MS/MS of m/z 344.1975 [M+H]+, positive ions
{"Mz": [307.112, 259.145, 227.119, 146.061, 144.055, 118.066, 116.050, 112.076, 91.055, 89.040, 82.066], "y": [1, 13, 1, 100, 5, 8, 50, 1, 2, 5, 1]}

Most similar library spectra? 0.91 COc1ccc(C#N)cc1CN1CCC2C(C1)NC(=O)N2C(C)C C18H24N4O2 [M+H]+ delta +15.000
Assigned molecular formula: C19H25N3O3
Which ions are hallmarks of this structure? 91.055 = benzyl/tropylium
Annotated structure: COc1ccc(C#N)cc1CN1CCC(C(O)C(=O)NC2CC2)CC1
MS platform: Bruker timsTOF Pro 2
Collision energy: 40 eV
CCS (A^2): 182.8
